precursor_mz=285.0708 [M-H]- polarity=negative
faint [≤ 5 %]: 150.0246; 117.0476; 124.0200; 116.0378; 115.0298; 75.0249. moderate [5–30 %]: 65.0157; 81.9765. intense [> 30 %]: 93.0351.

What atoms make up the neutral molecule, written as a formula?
C15H14N2O2S
Structure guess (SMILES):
Cc1sc(NC(=O)COc2ccccc2)c(C#N)c1C
Which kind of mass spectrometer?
Bruker timsTOF Pro 2
Collision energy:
60 eV
Collision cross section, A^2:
170.8
